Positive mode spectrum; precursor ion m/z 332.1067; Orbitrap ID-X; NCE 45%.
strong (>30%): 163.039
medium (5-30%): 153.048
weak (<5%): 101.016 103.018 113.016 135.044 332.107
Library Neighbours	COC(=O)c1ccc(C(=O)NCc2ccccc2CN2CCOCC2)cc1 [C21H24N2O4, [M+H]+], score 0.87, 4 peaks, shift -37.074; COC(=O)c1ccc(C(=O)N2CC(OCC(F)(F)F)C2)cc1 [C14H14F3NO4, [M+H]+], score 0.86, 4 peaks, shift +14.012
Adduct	[M+H]+
Candidate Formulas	C16H17N3O3S (+1.1 ppm), C9H23ClN5O2PS (-1.3 ppm), C15H19ClFNO4 (+2.3 ppm), C17H10FN7 (+3.8 ppm), C12H16F2N5O2P (-4.7 ppm); 34 CHNOPSFCl formulas within 5 ppm
Formula	C16H17N3O3S
Fragments	163.039 C9H7O3+, 153.048 C7H9N2S+, 113.016 C4H5N2S+
Smiles	COC(=O)c1ccc(C(=O)NC2CCN(c3nccs3)C2)cc1
